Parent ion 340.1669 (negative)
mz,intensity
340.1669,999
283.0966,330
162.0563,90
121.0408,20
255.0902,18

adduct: [M-H]-
neutral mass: 341.1739
formula: C19H23N3O3
fragments: 283.0966 C15H13N3O3-; 162.0563 C9H8NO2-
smiles: CCCCOc1ccc(C=NNC(=O)c2cccnc2)cc1OCC
instrument: Orbitrap ID-X
collision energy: NCE 20
